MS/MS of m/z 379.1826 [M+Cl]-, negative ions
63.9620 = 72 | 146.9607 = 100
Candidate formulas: C17H32N2O3S (-0.5 ppm), C15H26F2N6O (-1.2 ppm), C19H33ClO3 (+4.0 ppm); 12 CHNOPSFCl formulas within 5 ppm. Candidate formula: C17H32N2O3S. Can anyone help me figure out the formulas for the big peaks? 63.9620 O2S-. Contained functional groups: sulfone; urea. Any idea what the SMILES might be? CCCCC1CCC(CNC(=O)NCC2CCS(=O)(=O)C2)CC1. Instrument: Orbitrap ID-X. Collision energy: 60% (normalized).
